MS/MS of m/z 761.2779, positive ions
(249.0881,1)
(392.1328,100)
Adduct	[2M+Na]+
Neutral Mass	369.1437
Formula	C18H19N5O4
Instrument	Bruker timsTOF Pro 2
Collision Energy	40 eV
Ccs	255.2
